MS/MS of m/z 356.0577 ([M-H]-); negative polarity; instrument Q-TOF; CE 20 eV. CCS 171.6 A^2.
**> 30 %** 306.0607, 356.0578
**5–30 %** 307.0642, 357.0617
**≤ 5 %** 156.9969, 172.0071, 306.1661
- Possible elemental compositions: C8H16ClF4N5O2S (+0.1 ppm), C16H14F3NO3S (+0.9 ppm), C20H12N3O2P (-4.9 ppm); 123 CHNOPSFCl formulas within 10 ppm
- Which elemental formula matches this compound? C16H14F3NO3S
- Fragment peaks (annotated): 306.0607 C15H13FNO3S-; 156.9969 C6H5O3S-
- Rings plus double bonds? 9
- Annotation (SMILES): O=S(=O)(NC1CCc2cc(F)ccc21)c1ccccc1OC(F)F
- Library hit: 2-(difluoromethoxy)-N-(5-fluoro-2,3-dihydro-1H-inden-1-yl)benzene-1-sulfonamide
